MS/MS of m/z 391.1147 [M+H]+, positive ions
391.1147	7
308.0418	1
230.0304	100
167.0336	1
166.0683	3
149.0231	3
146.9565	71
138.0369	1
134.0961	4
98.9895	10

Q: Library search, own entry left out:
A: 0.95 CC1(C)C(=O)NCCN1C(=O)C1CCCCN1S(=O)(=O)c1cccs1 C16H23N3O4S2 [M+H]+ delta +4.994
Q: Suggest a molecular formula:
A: C19H22N2O3S2
Q: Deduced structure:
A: O=C(C1CCCCN1S(=O)(=O)c1cccs1)N1CCc2ccccc2C1
Q: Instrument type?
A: Orbitrap ID-X
Q: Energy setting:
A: merged NCE 20/30/60
